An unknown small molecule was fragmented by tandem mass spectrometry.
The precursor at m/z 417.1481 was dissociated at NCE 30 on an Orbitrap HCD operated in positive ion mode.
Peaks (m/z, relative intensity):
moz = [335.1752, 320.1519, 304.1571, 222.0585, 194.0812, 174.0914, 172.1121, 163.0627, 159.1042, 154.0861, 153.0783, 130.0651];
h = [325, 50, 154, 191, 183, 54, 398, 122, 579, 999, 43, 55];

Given [M+H]+, one obtains M = 417.1481 - 1.0073 = 416.1408 Da.
Tolerance 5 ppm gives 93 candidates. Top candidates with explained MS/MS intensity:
C19H18F2N6O3 -0.1 ppm, 90%
C21H24N2O5S +0.6 ppm, 100%
C11H20ClF3N10O2 -0.7 ppm, 90%
C14H24N8O3S2 -1.1 ppm, 90%
C21H22ClFN4O2 -1.7 ppm, 100%
Tied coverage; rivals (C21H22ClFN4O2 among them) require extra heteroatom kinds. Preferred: C21H24N2O5S, +0.6 ppm, RDBE 11.
With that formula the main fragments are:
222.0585 C11H12NO2S+, loss of C10H13NO3
194.0812 C10H12NO3+, loss of C11H13NO2S
163.0627 C9H9NO2+, loss of C12H16NO3S
159.1042 C11H13N+, loss of C10H12NO5S
154.0861 C8H12NO2+, loss of C13H13NO3S
Assigned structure CCCn1cc(S(=O)(=O)CC(=O)Nc2ccc(OC)cc2OC)c2ccccc21; molecular formula C21H24N2O5S.
Isomeric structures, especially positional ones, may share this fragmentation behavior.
